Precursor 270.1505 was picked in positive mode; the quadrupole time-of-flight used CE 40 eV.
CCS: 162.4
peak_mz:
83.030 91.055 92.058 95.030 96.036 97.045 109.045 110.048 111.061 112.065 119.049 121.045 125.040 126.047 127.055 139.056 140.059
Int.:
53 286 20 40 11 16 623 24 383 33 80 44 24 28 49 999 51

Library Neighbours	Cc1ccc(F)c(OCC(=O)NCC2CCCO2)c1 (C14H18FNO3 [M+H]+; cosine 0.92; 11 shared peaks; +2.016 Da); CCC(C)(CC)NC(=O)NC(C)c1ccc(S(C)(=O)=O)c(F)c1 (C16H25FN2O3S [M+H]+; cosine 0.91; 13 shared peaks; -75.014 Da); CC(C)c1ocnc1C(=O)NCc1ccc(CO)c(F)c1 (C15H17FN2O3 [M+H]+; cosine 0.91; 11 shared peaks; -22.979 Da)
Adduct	[M+H]+
Formula	C14H20FNO3
Precursor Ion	C14H21FNO3+
Fragments	139.056 C8H8FO+, 119.049 C8H7O+, 111.061 C7H8F+, 109.045 C7H6F+, 83.030 C5H4F+
Diagnostic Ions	109.045 = fluorobenzyl
Smiles	CCC(C)(CO)NC(=O)COc1cc(C)ccc1F
